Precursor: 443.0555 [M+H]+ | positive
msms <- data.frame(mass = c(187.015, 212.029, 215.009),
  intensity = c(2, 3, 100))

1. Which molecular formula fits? C18H14ClF3N4O2S
2. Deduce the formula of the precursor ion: C18H15ClF3N4O2S+
3. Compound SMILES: Cn1nc(C(F)F)c2cc(C(=O)NC3CCN(c4ccc(F)c(Cl)c4)C3=O)sc21
4. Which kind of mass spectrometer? Bruker timsTOF Pro 2
5. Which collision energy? 40 eV
6. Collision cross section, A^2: 206.2
